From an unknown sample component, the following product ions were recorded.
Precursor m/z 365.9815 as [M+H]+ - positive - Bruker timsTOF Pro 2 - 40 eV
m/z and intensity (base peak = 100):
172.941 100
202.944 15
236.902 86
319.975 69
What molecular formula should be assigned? C12H13BrFNO4S. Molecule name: 1-(3-bromo-2-fluorobenzenesulfonyl)piperidine-3-carboxylic acid. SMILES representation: O=C(O)C1CCCN(S(=O)(=O)c2cccc(Br)c2F)C1.
